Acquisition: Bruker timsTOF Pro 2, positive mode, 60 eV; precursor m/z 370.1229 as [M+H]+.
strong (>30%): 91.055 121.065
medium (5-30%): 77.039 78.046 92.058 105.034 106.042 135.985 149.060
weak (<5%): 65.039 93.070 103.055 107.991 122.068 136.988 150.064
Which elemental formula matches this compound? C19H19N3O3S. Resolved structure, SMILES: COc1cc(C(=O)N2CCN(C(=O)c3sccc3C#N)CC2)ccc1C.
